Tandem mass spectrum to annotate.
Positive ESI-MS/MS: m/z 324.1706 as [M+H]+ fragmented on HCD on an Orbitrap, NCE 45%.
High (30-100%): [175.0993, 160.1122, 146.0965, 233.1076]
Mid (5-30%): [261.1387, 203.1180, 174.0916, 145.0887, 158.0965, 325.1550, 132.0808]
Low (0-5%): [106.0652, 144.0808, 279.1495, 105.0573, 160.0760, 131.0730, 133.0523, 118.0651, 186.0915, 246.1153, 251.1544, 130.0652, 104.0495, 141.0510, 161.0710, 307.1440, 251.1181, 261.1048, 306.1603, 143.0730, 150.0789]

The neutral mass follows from [M+H]+ as 324.1706 - 1.0073 = 323.1633 Da.
Q: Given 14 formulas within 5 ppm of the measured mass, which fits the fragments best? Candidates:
C19H21N3O2 -0.2 ppm, 98%
C9H19F2N9O2 +1.1 ppm, 93%
C12H18FN9O +4.6 ppm, 89%
Final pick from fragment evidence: C19H21N3O2, at -0.2 ppm, RDBE 11.
Assign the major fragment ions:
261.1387 C18H17N2+, loss of CH5NO2
233.1076 C16H13N2+, loss of C3H9NO2
203.1180 C12H15N2O+, loss of C7H7NO
175.0993 C11H13NO+, loss of C8H9N2O
174.0916 C11H12NO+, loss of C8H10N2O
160.1122 C11H14N+, loss of C8H8N2O2
158.0965 C11H12N+, loss of C8H10N2O2
146.0965 C10H12N+, loss of C9H10N2O2
145.0887 C10H11N+, loss of C9H11N2O2
Likely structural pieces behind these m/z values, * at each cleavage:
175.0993 *C1CCCN(c2ccccc2)C1=O
174.0916 *C1CCCN(c2ccccc2)C1=O
Result: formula C19H21N3O2, SMILES Cc1ccc(NC2CCCN(c3ccccc3)C2=O)cc1C(N)=O
